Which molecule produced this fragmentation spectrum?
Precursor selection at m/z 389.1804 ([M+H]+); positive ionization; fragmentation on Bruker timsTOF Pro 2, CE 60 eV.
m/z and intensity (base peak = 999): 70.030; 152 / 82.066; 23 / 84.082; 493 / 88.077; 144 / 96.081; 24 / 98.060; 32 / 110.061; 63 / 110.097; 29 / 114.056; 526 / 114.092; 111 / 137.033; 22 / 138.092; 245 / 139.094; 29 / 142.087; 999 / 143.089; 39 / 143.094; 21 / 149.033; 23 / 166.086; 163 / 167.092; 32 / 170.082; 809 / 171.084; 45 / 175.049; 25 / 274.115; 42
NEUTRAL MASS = 388.1722
PRECURSOR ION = C17H24F3N4O3+
FRAGMENTS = 170.082 C8H12NO3+, 142.087 C7H12NO2+, 114.056 C5H8NO2+
FORMULA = C17H23F3N4O3
GROUPS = amide; piperidine; morpholine; pyrazole; trifluoromethyl
SMILES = O=C(CCC(=O)N1CCCC(n2ccc(C(F)(F)F)n2)C1)N1CCOCC1
